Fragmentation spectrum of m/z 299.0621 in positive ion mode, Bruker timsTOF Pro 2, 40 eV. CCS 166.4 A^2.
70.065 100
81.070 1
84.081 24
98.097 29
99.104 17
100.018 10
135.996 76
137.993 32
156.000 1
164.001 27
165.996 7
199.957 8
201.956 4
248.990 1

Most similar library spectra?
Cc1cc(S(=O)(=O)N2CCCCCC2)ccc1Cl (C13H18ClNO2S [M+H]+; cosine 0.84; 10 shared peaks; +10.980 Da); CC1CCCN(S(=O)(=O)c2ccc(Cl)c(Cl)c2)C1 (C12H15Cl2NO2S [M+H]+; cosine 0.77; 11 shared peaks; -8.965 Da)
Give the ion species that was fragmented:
[M+H]+
Possible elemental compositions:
C13H15ClN2O2S (+1.8 ppm), C12H15N2O3PS (+2.4 ppm), C14H10N4O2S (+8.0 ppm); 63 CHNOPSFCl formulas within 10 ppm
Best-fit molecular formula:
C13H15ClN2O2S
Major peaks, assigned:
135.996 C7H3ClN+, 99.104 C6H13N+, 98.097 C6H12N+, 84.081 C5H10N+, 70.065 C4H8N+
Functional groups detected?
nitrile; sulfonamide; benzene ring; aryl chloride
Suggested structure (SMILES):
N#Cc1ccc(S(=O)(=O)N2CCCCCC2)cc1Cl
Known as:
4-(azepane-1-sulfonyl)-2-chlorobenzonitrile
